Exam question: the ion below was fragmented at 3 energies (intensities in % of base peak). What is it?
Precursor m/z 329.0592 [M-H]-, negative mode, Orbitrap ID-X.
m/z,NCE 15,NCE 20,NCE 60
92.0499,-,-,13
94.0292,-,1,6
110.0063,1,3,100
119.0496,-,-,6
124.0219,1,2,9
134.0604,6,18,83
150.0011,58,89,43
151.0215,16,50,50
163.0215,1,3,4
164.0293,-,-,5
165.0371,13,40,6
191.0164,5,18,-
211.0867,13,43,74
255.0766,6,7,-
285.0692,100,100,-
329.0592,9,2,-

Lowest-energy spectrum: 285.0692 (C15H13N2O2S-) on top. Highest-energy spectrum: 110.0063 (C5H4NS-) on top.
Fragments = 285.0692 C15H13N2O2S-; 191.0164 C10H7O2S-; 151.0215 C8H7OS-; 150.0011 C7H4NOS-; 134.0604 C8H8NO-; 110.0063 C5H4NS-; 92.0499 C6H6N-
Formula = C16H14N2O4S
Smiles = CC(=O)c1ccc(NC(=O)CSc2ncccc2C(=O)O)cc1
